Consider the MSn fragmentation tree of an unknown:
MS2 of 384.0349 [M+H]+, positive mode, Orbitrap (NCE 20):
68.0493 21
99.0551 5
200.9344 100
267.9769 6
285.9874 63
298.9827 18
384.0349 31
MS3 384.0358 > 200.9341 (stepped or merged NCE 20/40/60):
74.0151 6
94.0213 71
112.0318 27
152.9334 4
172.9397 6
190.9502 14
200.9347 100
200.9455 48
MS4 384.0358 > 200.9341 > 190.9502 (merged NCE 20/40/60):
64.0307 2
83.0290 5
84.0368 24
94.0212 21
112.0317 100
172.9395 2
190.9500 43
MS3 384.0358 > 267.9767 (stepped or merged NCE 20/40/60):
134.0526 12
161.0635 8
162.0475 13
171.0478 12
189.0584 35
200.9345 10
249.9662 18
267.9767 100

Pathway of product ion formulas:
C15H16BrFN3O3+ -(C8H13N3O2)-> C7H3BrFO+
C15H16BrFN3O3+ -(C4H8N2O2)-> C11H8BrFNO+
Predicted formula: C15H15BrFN3O3
Give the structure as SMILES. CCc1nnc(C2CC(O)CN2C(=O)c2cc(F)cc(Br)c2)o1
